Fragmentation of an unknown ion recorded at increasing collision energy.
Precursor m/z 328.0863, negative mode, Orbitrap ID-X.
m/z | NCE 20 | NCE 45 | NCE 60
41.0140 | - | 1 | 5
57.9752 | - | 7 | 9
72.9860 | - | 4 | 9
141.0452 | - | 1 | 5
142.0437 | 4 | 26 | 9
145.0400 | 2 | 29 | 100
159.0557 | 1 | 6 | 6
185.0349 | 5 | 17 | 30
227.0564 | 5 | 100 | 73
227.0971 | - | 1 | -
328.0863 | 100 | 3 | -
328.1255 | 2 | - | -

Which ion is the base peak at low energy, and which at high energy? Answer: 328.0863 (C15H14N5O2S-) and 145.0400 (C8H5N2O-), respectively.
Adduct:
[M-H]-
Which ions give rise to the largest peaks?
185.0349 C10H5N2O2-, 145.0400 C8H5N2O-
Formula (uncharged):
C15H15N5O2S
Give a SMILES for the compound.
CCCc1nnc(NC(=O)Cn2cnc3ccccc3c2=O)s1
